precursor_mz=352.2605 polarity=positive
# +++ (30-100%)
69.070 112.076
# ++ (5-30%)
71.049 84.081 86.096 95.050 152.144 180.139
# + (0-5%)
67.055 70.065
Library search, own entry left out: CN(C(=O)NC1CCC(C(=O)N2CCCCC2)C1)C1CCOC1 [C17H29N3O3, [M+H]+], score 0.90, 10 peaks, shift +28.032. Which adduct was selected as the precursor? [M+H]+. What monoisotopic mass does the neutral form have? 351.2522. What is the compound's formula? C19H33N3O3. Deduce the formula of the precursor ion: C19H34N3O3+. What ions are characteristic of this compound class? 84.081 = tetrahydropyridinium (piperidine type). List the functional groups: amide, urea, piperidine. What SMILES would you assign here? CC(C)OC1(C)CC1NC(=O)NC1CCC(C(=O)N2CCCCC2)C1. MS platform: Bruker timsTOF Pro 2. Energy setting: 60 eV. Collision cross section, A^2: 192.8.
